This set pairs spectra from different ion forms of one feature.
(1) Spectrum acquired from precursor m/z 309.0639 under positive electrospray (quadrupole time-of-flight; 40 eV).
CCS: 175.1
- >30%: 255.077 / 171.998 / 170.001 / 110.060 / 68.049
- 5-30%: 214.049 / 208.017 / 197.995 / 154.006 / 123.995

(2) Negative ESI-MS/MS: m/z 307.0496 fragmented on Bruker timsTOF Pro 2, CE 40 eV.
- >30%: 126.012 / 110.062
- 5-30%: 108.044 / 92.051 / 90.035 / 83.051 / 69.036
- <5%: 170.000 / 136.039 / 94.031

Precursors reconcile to 308.0566 from 309.0639 as [M+H]+, 308.0569 from 307.0496 as [M-H]-.
What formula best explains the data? C14H13ClN2O4. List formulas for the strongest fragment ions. from the [M-H]- precursor, 126.012 C6H5ClN-, 110.062 C6H8NO-, 108.044 C6H6NO-, 92.051 C6H6N-, 90.035 C6H4N-. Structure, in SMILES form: Cc1noc(C)c1CC(=O)Nc1cc(C(=O)O)ccc1Cl.
